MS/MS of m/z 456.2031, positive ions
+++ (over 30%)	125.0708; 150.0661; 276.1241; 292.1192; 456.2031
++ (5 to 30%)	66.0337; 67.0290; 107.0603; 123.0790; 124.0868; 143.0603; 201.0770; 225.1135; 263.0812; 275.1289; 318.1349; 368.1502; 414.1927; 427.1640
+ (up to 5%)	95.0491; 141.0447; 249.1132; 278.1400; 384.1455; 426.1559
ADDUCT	[M+H]+
NEUTRAL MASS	455.1957
FORMULA	C26H25N5O3
FRAGMENTS	318.1349 C18H16N5O+, 292.1192 C16H14N5O+, 276.1241 C16H14N5+
SMILES	CCOc1cc(C2CC(=O)Nc3c2c(-c2ccccc2)nn3-c2nc(C)cc(C)n2)ccc1O
INSTRUMENT	Orbitrap ID-X, MSn scans merged into one pseudo-MS2
COLLISION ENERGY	merged NCE 20/40/45/60
